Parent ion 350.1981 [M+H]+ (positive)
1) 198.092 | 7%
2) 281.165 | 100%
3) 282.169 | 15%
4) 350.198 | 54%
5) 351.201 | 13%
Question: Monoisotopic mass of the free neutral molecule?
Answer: 349.1903
Question: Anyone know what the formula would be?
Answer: C20H23N5O
Question: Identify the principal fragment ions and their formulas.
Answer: 281.165 C18H21N2O+, 198.092 C13H12NO+
Question: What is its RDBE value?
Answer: 12
Question: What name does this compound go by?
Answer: 2-[(3-{[3-(1H-1,2,4-triazol-1-yl)piperidin-1-yl]methyl}phenoxy)methyl]pyridine
Question: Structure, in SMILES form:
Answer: c1ccc(COc2cccc(CN3CCCC(n4cncn4)C3)c2)nc1
Question: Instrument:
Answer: Bruker timsTOF Pro 2
Question: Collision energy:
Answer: 20 eV
Question: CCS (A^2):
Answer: 178.3
